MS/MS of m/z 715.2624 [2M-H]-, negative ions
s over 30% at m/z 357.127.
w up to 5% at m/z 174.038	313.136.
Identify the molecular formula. C19H22N2O3S. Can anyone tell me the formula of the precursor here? C38H43N4O6S2-. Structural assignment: Cc1nc(-c2ccsc2)ccc1C(=O)N1CCCC(CCC(=O)O)C1. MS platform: Bruker timsTOF Pro 2. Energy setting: 40 eV. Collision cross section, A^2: 258.0.
